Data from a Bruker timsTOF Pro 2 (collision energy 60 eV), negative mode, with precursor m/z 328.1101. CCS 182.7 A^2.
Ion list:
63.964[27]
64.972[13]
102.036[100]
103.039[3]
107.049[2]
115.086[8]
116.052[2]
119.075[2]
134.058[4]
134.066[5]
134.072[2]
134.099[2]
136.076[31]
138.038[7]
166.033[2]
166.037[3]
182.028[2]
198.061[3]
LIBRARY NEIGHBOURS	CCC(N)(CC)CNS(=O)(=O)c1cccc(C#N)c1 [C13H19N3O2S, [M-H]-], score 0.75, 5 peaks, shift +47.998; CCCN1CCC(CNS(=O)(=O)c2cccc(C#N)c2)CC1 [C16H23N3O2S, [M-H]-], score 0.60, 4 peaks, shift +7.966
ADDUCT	[M-H]-
FORMULA	C17H19N3O2S
FRAGMENTS	138.038 C7H8NS-; 102.036 C7H4N-; 64.972 HO2S-; 63.964 O2S-
GROUPS	aniline nitrogen, nitrile, sulfonamide, benzene ring
SMILES	Cc1ccc(S(=O)(=O)NCc2cccc(C#N)c2)cc1N(C)C
